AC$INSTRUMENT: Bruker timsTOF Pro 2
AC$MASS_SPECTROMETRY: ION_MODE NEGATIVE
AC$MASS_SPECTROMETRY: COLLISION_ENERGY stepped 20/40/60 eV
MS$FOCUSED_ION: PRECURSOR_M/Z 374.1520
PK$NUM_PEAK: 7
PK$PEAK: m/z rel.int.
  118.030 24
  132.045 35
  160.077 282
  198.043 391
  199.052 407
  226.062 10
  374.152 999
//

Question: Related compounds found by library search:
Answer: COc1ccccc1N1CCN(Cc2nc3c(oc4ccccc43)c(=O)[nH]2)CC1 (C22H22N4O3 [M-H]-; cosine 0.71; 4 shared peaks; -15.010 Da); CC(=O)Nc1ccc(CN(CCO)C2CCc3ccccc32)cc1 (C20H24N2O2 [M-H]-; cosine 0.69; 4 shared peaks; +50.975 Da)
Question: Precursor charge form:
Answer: [M-H]-
Question: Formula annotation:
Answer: C22H21N3O3
Question: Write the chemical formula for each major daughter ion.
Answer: 199.052 C11H7N2O2-, 198.043 C11H6N2O2-, 160.077 C10H10NO-, 132.045 C8H6NO-
Question: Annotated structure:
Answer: COc1ccc(C2CCCN2Cc2nc3c(oc4ccccc43)c(=O)[nH]2)cc1
